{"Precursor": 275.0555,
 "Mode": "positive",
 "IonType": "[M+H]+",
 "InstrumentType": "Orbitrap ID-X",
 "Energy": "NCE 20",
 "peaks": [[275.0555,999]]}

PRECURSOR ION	C15H15OS2+
FORMULA	C15H14OS2
SMILES	O=C1C(=Cc2ccccc2)CCC1=C1SCCS1
